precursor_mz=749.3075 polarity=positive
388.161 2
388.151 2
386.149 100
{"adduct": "[2M+Na]+", "neutral_mass": "363.1583", "formula": "C21H21N3O3", "instrument": "Bruker timsTOF Pro 2", "collision_energy": "40 eV", "ccs": "271.5"}
